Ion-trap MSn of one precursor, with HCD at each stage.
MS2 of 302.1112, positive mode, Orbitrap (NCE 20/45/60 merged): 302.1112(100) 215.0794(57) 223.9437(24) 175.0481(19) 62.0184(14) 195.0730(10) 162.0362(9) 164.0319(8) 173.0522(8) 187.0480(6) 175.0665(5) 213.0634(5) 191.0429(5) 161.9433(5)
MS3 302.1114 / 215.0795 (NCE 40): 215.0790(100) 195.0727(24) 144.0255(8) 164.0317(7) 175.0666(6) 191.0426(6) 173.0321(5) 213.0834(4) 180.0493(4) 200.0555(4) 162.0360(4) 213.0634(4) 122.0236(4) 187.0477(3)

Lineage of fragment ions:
C13H15F3N3O2+, minus C3H5NO2 gives C10H10F3N2+
Which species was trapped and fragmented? [M+H]+. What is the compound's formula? C13H14F3N3O2. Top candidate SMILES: O=C1OCCN1C1CCN(c2cccc(C(F)(F)F)n2)C1.
